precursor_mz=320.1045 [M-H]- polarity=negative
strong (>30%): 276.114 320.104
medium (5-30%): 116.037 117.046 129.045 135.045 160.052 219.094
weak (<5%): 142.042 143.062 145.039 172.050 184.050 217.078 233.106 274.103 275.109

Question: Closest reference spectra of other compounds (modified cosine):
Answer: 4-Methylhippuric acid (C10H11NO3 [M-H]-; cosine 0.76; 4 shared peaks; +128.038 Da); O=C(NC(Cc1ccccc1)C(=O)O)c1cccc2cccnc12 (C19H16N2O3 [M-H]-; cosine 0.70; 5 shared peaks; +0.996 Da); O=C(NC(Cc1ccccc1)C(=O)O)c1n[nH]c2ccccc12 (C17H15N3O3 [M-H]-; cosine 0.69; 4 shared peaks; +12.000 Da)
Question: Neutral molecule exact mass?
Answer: 321.1113
Question: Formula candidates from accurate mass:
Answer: C11H15N9OS (-0.8 ppm), C18H15N3O3 (+1.4 ppm), C15H16FN3O4 (-2.2 ppm), C8H21FN3O7P (+5.2 ppm); 52 CHNOPSFCl formulas within 10 ppm
Question: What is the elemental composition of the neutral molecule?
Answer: C18H15N3O3
Question: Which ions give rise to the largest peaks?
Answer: 276.114 C17H14N3O-; 172.050 C9H6N3O-; 142.042 C8H4N3-; 135.045 C8H7O2-; 129.045 C8H5N2-
Question: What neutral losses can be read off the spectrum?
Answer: CO2 (carbon dioxide) to 276.114
Question: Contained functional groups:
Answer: carboxylic acid; amide; benzene ring
Question: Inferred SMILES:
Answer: c1(C(=O)NCCc2ccc(C(=O)O)cc2)ccc2nccnc2c1
Question: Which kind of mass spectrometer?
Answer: Bruker timsTOF Pro 2
Question: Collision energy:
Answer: 20/40/60 eV combined
Question: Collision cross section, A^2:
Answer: 184.5
